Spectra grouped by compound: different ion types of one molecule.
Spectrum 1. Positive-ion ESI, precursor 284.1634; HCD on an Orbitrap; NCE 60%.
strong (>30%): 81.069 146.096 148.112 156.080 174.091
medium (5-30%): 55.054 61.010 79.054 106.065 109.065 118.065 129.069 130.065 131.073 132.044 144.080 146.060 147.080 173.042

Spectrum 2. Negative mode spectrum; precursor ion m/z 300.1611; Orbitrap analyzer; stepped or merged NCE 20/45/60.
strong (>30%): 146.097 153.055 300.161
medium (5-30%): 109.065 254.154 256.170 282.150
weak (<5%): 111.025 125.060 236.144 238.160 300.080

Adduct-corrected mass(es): 301.1667 from 284.1634 as [M+H-H2O]+; 301.1684 from 300.1611 as [M-H]-.
Question: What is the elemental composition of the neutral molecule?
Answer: C18H23NO3
Question: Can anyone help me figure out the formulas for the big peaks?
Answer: from the [M+H-H2O]+ precursor, 174.091 C11H12NO+; 156.080 C11H10N+; 148.112 C10H14N+; 146.096 C10H12N+; 81.069 C6H9+
Question: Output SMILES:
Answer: O=C(O)C1CCCCC1C(=O)Nc1cccc2c1CCCC2
